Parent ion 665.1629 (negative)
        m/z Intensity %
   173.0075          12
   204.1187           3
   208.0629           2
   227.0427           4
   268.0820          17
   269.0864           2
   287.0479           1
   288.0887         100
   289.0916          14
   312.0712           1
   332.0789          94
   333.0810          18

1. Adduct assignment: [2M-H]-
2. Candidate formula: C14H17F2NO4S
3. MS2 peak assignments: 173.0075 C7H6FO2S-
4. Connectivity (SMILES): C1CCCN(S(=O)(=O)c2cc(C)c(F)cc2F)C1CC(=O)O
5. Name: 2-[1-(2,4-difluoro-5-methylbenzenesulfonyl)piperidin-2-yl]acetic acid
6. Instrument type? Bruker timsTOF Pro 2
7. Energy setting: 20/40/60 eV combined
8. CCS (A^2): 232.7
